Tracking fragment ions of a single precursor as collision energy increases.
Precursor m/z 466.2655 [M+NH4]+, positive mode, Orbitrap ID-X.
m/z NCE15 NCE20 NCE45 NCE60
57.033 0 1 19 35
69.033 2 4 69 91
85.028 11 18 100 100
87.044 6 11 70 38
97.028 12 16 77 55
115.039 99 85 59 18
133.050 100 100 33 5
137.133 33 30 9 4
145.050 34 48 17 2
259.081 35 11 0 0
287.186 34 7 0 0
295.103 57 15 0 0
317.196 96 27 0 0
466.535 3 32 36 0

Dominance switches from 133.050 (C5H9O4+) to 85.028 (C4H5O2+) across the collision energy range.
Formula: C21H36O10
Class: Lipids and lipid-like molecules > Prenol lipids > Terpene glycosides
Smiles: C1(O)C(OCC2CCC3CC2C3(C)C)OC(COC2OCC(O)(CO)C2O)C(O)C1O
